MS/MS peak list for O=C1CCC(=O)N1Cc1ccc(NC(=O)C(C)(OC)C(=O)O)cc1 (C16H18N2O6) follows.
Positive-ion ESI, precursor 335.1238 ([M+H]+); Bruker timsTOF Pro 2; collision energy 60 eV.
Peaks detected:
#Mass,INTENSITY,Ion
77.040,14,C6H5+
79.054,5,C6H7+
103.039,5,C4H7O3+
103.055,8,
106.066,100,C7H8N+
107.050,12,
120.081,8,C8H10N+
130.066,39,C9H8N+
132.044,6,C8H6NO+
146.062,3,C9H8NO+
158.061,14,C10H8NO+
162.091,14,C10H12NO+
CCS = 185.5
